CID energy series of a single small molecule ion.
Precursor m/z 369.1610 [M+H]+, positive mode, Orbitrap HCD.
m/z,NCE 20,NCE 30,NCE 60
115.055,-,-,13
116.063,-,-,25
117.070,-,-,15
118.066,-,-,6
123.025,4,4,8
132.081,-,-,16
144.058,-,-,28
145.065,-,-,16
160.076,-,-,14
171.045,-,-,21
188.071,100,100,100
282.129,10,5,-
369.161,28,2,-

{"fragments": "188.071 C11H10NO2+, 117.070 C9H9+, 116.063 C9H8+, 115.055 C9H7+", "formula": "C21H21FN2O3", "smiles": "O=C1CCCc2cc(C(=O)N3CCOC(c4ccc(F)cc4)C3)ccc2N1"}
